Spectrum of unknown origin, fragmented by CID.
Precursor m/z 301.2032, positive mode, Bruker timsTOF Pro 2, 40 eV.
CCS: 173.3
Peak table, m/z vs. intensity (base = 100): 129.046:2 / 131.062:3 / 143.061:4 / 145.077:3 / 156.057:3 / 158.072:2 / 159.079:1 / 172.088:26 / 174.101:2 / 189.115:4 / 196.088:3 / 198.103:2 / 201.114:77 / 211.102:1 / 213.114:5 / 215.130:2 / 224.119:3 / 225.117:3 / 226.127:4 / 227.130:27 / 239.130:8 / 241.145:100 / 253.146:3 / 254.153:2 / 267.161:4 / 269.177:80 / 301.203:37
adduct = [M+H]+
neutral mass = 300.1950
precursor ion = C17H25N4O+
fragments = 269.177 C16H21N4+; 241.145 C14H17N4+; 201.114 C11H13N4+
neutral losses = CH4O (methanol) to 269.177
formula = C17H24N4O
rdbe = 8
groups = methoxy, aniline nitrogen, benzene ring, piperidine, pyrimidine
name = 2-(4-methoxy-3-methylpiperidin-1-yl)-N,N-dimethylquinazolin-4-amine
smiles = COC1CCN(c2nc(N(C)C)c3ccccc3n2)CC1C
